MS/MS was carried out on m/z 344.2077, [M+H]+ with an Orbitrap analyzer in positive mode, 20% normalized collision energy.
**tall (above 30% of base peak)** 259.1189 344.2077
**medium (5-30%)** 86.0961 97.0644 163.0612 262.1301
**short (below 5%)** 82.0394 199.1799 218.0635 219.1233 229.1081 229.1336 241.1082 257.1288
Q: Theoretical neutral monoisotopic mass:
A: 343.2008
Q: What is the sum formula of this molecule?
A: C18H25N5O2
Q: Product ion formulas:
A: 262.1301 C12H16N5O2+, 259.1189 C13H15N4O2+, 229.1081 C12H13N4O+, 163.0612 C7H7N4O+, 97.0644 C6H9O+, 86.0961 C5H12N+
Q: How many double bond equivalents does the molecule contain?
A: 9
Q: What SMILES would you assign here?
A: O=C(NCC1(N2CCCCC2)CCOCC1)c1ccc2[nH]cnc2n1
